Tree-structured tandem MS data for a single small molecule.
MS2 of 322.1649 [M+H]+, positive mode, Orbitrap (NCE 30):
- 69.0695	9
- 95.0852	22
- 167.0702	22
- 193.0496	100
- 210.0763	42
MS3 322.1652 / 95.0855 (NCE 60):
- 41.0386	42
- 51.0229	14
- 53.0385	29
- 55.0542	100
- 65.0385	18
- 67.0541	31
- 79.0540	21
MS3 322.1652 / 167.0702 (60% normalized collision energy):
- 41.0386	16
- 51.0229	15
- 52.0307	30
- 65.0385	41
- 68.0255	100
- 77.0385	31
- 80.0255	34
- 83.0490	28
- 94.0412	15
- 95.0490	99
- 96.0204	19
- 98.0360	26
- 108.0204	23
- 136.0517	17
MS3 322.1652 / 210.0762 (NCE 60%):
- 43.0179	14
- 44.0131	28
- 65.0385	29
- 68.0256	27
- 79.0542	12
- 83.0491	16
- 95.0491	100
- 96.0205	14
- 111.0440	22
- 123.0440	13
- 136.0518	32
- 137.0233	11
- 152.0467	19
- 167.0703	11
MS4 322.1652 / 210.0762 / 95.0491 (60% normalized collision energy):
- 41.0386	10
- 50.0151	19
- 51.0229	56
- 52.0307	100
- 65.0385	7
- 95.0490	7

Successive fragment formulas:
C17H24NO5+, minus C10H13NO5 gives C7H11+
C17H24NO5+, minus C8H13NO2 gives C9H11O3+
C17H24NO5+, minus C7H12O gives C10H12NO4+, minus C4H5NO3 gives C6H7O+
{"formula": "C17H23NO5", "smiles": "c1(OC)cc(C(=O)NC2CCOC(C)(C)C2)cc2c1OCCO2"}
